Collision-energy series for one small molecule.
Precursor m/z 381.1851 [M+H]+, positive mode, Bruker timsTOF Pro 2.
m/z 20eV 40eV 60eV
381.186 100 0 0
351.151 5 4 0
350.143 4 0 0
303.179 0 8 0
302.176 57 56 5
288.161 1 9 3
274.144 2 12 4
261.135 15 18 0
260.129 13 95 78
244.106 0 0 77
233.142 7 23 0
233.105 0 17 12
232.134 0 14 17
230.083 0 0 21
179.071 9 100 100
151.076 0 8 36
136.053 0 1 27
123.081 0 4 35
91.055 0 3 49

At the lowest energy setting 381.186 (C19H29N2O4S+) is the base peak; at the highest, 179.071 (C10H11O3+) is.
fragments: 302.176 C18H24NO3+; 274.144 C16H20NO3+; 260.129 C15H18NO3+; 233.142 C14H19NO2+; 232.134 C14H18NO2+; 179.071 C10H11O3+; 151.076 C9H11O2+; 136.053 C8H8O2+
formula: C19H28N2O4S
smiles: CN=S1(=O)CCCC2(CCCN2C(=O)c2cc(OC)c(C)c(OC)c2)C1
